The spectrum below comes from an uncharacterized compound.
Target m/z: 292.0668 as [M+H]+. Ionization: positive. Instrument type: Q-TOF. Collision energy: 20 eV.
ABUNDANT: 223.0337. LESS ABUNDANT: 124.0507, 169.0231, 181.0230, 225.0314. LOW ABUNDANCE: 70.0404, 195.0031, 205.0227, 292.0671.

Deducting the [M+H]+ adduct from the precursor gives 292.0668 - 1.0073 = 291.0595 Da.
Of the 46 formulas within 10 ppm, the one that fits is C12H10FN5OS (+1.8 ppm, RDBE 10).
How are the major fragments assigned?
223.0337 C10H8FN2OS+, loss of C2H3N3
181.0230 C8H6FN2S+, loss of C4H5N3O
169.0231 C7H6FN2S+, loss of C5H5N3O
124.0507 C5H6N3O+, loss of C7H5FN2S
It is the C12H10FN5OS compound drawn as O=C(CCn1cncn1)Nc1nc2ccc(F)cc2s1.
